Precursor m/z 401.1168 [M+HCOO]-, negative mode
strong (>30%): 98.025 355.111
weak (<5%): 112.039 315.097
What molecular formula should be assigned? C16H18F2N2O5
RDBE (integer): 8
Groups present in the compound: amide; imide; methoxy; benzene ring
What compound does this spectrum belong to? N-{[4-(difluoromethoxy)-3-methoxyphenyl]methyl}-3-(2,5-dioxopyrrolidin-1-yl)propanamide
Give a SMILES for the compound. COc1cc(CNC(=O)CCN2C(=O)CCC2=O)ccc1OC(F)F
Instrument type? Bruker timsTOF Pro 2
Collision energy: stepped 20/40/60 eV
Collision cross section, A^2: 183.3
